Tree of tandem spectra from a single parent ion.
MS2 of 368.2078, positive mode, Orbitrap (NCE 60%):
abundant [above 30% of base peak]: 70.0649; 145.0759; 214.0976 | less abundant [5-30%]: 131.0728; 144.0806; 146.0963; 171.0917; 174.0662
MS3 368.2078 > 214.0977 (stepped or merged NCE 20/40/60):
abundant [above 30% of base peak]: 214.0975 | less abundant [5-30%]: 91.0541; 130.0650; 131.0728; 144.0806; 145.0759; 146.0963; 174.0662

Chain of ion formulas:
C20H26N5O2+ -(C8H14N2O)-> C12H12N3O+
adduct	[M+H]+
formula	C20H25N5O2
smiles	Cc1ccc(-n2nc(NC(=O)N3CCCC3C(=O)NC3CC3)cc2C)cc1
